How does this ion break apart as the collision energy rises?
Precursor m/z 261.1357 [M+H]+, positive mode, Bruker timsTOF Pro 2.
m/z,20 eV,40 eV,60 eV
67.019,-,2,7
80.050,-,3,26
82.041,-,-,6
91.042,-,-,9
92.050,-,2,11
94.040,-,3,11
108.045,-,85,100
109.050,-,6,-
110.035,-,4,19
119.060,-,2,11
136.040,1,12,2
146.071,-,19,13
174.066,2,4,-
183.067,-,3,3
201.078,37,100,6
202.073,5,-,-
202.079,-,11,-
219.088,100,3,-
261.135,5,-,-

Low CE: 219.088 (C10H11N4O2+) most intense. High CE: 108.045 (C6H6NO+) most intense.
Fragments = 219.088 C10H11N4O2+; 201.078 C10H9N4O+; 136.040 C7H6NO2+; 119.060 C7H7N2+; 110.035 C4H4N3O+; 108.045 C6H6NO+; 94.040 C4H4N3+; 92.050 C6H6N+
Formula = C13H16N4O2
Smiles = Cc1cc(C(=O)Nc2ccnn2C(C)C)cc(O)n1
